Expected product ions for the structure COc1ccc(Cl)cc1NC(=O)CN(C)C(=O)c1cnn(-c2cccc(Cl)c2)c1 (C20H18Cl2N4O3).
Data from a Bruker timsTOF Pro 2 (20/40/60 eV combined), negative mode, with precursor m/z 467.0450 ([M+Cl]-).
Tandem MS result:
mass/charge | rel. int. [%]
431.0652 | 100
274.0390 | 76
259.0170 | 5
259.0138 | 10
248.0617 | 18
227.0668 | 6
227.0572 | 11
227.0535 | 8
221.0526 | 6
177.0240 | 12
168.9902 | 6
168.0129 | 7
167.9883 | 8
141.0009 | 8
140.9981 | 13
132.0099 | 6
